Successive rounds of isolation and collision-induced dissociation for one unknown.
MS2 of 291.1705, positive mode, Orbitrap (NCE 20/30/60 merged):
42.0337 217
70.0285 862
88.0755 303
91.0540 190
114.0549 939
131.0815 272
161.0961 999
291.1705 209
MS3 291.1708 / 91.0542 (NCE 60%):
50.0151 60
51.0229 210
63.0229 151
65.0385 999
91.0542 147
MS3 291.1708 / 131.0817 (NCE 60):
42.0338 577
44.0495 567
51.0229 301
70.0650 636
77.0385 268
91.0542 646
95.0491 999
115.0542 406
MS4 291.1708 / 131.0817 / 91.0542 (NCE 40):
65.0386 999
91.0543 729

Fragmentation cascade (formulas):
C16H23N2O3+, minus C9H16N2O3 gives C7H7+
C16H23N2O3+, minus C11H12O gives C5H11N2O2+
ADDUCT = [M+H]+
FORMULA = C16H22N2O3
SMILES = COc1ccccc1C1(CNC(=O)N2CCOCC2)CC1
